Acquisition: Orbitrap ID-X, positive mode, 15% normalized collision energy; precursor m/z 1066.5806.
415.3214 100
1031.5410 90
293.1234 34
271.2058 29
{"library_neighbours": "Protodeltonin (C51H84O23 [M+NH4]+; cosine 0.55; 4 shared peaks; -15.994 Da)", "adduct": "[M+NH4]+", "neutral_mass": "1048.5454", "formula": "C51H84O22", "fragments": "1031.5410 C51H83O21+; 293.1234 C12H21O8+", "class": "Steroids and steroid derivatives / Steroidal glycosides", "np_class": "Terpenoids / Steroids / Furostane steroids", "smiles": "C1(O)(CCC(C)COC2OC(CO)C(O)C(O)C2O)OC2CC3C4CC=C5CC(OC6OC(CO)C(OC7OC(C)C(O)C(O)C7O)C(O)C6OC6OC(C)C(O)C(O)C6O)CCC5(C)C4CCC3(C)C2C1C", "reported_from": "Tribulus terrestris, Trigonella foenum-graecum, Asparagus officinalis and others"}
